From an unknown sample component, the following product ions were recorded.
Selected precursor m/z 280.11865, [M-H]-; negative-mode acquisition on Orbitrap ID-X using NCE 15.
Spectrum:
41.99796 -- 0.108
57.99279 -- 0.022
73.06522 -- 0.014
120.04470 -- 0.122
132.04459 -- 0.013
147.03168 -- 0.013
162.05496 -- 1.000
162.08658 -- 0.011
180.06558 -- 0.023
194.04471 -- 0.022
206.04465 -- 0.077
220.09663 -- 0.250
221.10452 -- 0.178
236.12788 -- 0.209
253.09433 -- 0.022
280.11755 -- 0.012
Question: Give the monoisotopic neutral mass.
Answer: 281.1263
Question: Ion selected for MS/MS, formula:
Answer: C14H18NO5-
Question: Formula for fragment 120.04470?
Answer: C7H6NO-
Question: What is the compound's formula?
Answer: C14H19NO5
Question: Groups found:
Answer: carboxylic acid; methoxy; carbamate; benzene ring
Question: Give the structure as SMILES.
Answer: COc1ccccc1C(NC(=O)OC(C)(C)C)C(=O)O
